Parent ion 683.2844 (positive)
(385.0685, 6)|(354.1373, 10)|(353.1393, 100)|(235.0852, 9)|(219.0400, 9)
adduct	[2M+Na]+
neutral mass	330.1481
formula	C20H18N4O
groups	amide; benzene ring
smiles	c1cccc2cccc(CCNC(=O)Cn3nnc4ccccc43)c12
instrument	Bruker timsTOF Pro 2
collision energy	60 eV
ccs	249.1
